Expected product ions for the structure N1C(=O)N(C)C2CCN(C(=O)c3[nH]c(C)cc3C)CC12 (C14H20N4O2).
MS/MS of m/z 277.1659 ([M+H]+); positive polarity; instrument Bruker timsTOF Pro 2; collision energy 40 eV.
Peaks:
strong (>30%): 122.060 [C7H8NO+]
medium (5-30%): 94.066 [C6H8N+] 156.113 [C7H14N3O+]
weak (<5%): 70.065 [C4H8N+] 77.038 [C6H5+] 82.066 [C5H8N+]
